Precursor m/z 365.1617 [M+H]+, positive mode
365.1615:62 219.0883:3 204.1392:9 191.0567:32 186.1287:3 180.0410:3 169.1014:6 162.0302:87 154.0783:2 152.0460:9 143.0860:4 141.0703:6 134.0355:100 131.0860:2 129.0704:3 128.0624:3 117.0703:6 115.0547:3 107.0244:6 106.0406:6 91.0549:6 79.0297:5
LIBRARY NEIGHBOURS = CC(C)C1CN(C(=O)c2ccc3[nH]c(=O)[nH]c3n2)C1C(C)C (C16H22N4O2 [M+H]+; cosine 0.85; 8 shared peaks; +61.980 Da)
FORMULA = C20H20N4O3
FRAGMENTS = 204.1392 C13H18NO+; 191.0567 C8H7N4O2+; 162.0302 C7H4N3O2+; 134.0355 C6H4N3O+; 106.0406 C5H4N3+
DIAGNOSTIC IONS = 91.0549 = benzyl/tropylium
GROUPS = amide, benzene ring, pyridine, pyrrolidine, imidazole
SMILES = O=C(c1ccc2[nH]c(=O)[nH]c2n1)N1CC(c2ccccc2)C2COCCC21
NAME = 5-{3-phenyl-octahydropyrano[4,3-b]pyrrole-1-carbonyl}-1H,2H,3H-imidazo[4,5-b]pyridin-2-one
INSTRUMENT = Bruker timsTOF Pro 2
COLLISION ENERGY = 20/40/60 eV combined
CCS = 192.2
